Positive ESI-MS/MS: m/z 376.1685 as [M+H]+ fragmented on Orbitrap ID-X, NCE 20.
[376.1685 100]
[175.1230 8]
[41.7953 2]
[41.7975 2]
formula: C19H25N3O3S
rdbe: 9
groups: sulfonamide; benzene ring; pyridine; piperidine
smiles: S(=O)(=O)(NCC1CCN(c2ccccn2)CC1)c1ccccc1OCC
